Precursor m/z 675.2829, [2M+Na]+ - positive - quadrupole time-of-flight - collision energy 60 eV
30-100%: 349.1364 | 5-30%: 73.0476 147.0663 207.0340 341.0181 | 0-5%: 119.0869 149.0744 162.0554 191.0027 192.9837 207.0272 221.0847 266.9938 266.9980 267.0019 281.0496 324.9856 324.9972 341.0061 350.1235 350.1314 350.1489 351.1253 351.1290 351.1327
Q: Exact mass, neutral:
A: 326.1464
Q: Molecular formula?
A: C16H23FN2O2S
Q: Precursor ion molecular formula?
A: C32H46F2N4NaO4S2+
Q: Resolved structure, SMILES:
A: O=S(=O)(N1CCCCCC1)N1CCCC1c1ccc(F)cc1
